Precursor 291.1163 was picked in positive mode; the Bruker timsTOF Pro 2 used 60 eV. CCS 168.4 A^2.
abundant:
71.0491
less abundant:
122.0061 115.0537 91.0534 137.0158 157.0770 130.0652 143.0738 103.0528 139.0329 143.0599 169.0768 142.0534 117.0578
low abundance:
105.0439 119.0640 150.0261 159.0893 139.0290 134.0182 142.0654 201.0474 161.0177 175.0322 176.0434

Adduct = [M+H]+
Formula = C15H18N2O2S
Smiles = N#Cc1c(NC(=O)C2CCCO2)sc2c1CCCCC2
